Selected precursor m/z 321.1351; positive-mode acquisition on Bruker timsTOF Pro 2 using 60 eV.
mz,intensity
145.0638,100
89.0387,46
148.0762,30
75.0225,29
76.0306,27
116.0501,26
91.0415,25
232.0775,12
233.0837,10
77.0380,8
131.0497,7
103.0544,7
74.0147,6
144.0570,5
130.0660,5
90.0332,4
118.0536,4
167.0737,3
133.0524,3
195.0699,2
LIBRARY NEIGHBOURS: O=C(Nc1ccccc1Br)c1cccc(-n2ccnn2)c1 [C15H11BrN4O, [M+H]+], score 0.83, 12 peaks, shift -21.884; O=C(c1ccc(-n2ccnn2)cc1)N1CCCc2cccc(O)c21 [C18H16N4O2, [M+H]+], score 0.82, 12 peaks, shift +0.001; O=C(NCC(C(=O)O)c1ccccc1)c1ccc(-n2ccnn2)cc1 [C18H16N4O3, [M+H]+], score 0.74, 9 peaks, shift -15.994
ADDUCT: [M+H]+
NEUTRAL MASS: 320.1273
FORMULA: C18H16N4O2
FRAGMENTS: 232.0775 C16H10NO+, 148.0762 C9H10NO+, 145.0638 C10H9O+, 116.0501 C8H6N+, 91.0415 C6H5N+, 89.0387 C7H5+, 76.0306 C6H4+, 75.0225 C6H3+
SMILES: O=C(c1cccc(-n2ccnn2)c1)N1CCCc2cccc(O)c21
